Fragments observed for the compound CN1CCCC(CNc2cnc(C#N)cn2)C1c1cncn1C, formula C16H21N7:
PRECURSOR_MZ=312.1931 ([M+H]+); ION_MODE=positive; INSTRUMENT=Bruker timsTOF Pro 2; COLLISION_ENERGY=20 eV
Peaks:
MAJOR [30-100%]: 83.061 [C4H7N2+],110.097 [C7H12N+],281.151 [C15H17N6+],312.194 [C16H22N7+]
MODERATE [5-30%]: 180.150 [C10H18N3+],192.150 [C11H18N3+],230.139 [C12H16N5+]
MINOR [0-5%]: 95.060 [C5H7N2+],98.098 [C6H12N+],133.052 [C6H5N4+],135.092 [C8H11N2+],161.107 [C10H13N2+],162.115 [C10H14N2+]
